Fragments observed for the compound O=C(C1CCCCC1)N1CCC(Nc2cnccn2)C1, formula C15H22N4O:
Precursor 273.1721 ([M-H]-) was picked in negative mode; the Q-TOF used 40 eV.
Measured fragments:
mz[93.0453]=166  mz[94.0413]=999  mz[107.0620]=137  mz[126.0918]=426
mz[132.0555]=466  mz[134.0716]=460  mz[135.0669]=528  mz[140.1074]=307
mz[161.0823]=141  mz[163.0987]=416  mz[245.1416]=302  mz[273.1737]=58
Ion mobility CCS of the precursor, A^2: 173.1
